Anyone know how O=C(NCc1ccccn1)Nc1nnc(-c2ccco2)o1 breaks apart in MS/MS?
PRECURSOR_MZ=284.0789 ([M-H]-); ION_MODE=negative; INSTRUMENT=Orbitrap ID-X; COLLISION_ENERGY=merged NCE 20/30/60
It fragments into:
mz,intensity,formula
284.0791,55,C13H10N5O3-
175.0625,27,
150.0308,999,C6H4N3O2-
82.0043,119,C2N3O-
41.9981,52,CNO-
41.0141,86,CHN2-
